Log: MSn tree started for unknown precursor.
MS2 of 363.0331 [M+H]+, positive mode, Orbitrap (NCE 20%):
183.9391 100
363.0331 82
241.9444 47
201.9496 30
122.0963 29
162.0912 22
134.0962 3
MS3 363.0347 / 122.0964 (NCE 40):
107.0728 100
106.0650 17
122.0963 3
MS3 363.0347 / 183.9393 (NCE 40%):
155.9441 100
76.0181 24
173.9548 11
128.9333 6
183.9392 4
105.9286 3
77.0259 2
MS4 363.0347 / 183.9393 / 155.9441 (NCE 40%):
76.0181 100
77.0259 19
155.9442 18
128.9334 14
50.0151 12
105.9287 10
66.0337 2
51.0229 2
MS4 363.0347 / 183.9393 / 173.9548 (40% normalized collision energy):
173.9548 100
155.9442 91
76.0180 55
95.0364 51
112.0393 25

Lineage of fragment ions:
C16H16BrN2O3+, minus C8H4BrNO3 gives C8H12N+
C16H16BrN2O3+, minus C10H13NO2 gives C6H3BrNO+, minus CO gives C5H3BrN+
What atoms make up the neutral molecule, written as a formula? C16H15BrN2O3
Inferred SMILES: Cc1cccc(N(C)C(=O)COC(=O)c2cncc(Br)c2)c1
